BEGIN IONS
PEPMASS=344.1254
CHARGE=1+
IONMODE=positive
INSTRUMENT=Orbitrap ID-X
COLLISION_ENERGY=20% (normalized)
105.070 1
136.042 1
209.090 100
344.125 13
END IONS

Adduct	[M+H]+
Neutral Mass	343.1177
Formula	C12H20F3N3O3S
Fragments	209.090 C8H12F3N2O+
Smiles	O=C(NCC1CCN(CC(F)(F)F)C1)N1CCS(=O)(=O)CC1
